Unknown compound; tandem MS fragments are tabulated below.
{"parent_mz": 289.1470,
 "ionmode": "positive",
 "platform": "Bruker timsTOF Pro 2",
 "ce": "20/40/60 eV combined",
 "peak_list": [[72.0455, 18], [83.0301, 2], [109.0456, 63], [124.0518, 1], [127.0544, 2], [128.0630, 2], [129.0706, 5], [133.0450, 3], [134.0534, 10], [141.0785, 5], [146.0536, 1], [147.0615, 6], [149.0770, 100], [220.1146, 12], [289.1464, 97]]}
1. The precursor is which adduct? [M+H]+
2. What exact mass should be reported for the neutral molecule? 288.1386
3. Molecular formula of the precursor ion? C15H18FN4O+
4. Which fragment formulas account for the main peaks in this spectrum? 220.1146 C13H15FNO+; 149.0770 C10H10F+; 134.0534 C9H7F+; 109.0456 C7H6F+; 72.0455 C3H6NO+
5. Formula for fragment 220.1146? C13H15FNO+
6. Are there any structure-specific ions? 109.0456 = fluorobenzyl
7. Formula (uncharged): C15H17FN4O
8. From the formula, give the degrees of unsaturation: 9
9. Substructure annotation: amide; benzene ring; aryl fluoride
10. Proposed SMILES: O=C(CCn1cncn1)NC1CCCc2c(F)cccc21
